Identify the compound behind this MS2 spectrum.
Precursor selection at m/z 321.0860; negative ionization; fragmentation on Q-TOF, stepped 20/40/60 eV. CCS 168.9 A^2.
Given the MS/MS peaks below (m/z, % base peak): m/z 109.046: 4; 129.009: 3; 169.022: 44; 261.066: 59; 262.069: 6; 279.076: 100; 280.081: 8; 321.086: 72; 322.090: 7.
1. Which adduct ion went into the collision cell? [M-H]-
2. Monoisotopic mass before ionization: 322.0929
3. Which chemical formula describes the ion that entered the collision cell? C16H12F3N2O2-
4. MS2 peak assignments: 279.076 C14H10F3N2O-; 261.066 C14H8F3N2-; 169.022 C7H3F2N2O-; 109.046 C7H6F-
5. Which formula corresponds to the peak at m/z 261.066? C14H8F3N2-
6. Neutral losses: C2H2O (ketene) to 279.076
7. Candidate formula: C16H13F3N2O2
8. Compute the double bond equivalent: 10
9. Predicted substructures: amide; benzene ring; aryl fluoride
10. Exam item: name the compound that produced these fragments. N-(2-acetamido-4,5-difluorophenyl)-4-fluoro-2-methylbenzamide
11. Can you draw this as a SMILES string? CC(=O)Nc1cc(F)c(F)cc1NC(=O)c1ccc(F)cc1C
